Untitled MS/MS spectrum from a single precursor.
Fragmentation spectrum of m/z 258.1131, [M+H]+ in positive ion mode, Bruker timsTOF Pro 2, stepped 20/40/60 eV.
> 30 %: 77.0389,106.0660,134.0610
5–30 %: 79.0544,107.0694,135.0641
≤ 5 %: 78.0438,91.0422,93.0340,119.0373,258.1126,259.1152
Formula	C15H15NO3
Smiles	COc1ccc(OC(=O)N(C)c2ccccc2)cc1
